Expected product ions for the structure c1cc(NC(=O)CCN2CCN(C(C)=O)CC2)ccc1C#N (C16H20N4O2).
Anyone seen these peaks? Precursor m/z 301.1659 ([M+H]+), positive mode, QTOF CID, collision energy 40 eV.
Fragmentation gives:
strong (>30%): 99.0929 [C5H11N2+] 141.1033 [C7H13N2O+] 112.0765 [C6H10NO+]
medium (5-30%): 86.0612 [C4H8NO+] 82.0663 [C5H8N+]
weak (<5%): 84.0690 [C4H8N2+] 70.0666 [C4H8N+] 98.0842 [C5H10N2+]
CCS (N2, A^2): 183.9
